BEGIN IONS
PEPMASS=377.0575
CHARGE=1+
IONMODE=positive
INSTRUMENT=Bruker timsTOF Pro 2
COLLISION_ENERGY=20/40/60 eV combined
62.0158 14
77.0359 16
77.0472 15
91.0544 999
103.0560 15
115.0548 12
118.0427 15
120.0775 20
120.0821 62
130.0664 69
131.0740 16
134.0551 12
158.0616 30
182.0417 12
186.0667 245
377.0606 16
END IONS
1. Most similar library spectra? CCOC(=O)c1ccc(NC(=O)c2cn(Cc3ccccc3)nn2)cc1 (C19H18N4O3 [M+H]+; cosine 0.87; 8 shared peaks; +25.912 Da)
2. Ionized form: [M+H]+
3. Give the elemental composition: C17H14Cl2N4O2
4. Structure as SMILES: COc1cc(Cl)c(Cl)cc1NC(=O)c1cn(Cc2ccccc2)nn1
